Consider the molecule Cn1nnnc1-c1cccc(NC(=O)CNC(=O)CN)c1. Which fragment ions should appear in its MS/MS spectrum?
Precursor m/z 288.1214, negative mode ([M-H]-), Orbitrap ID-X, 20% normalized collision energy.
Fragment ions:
288.1205;999(C12H14N7O2-) 113.0352;461(C4H5N2O2-) 174.0778;395(C8H8N5-)
231.0987;294(C10H11N6O-) 203.0931;189 146.0718;131
158.0355;37 131.0485;37
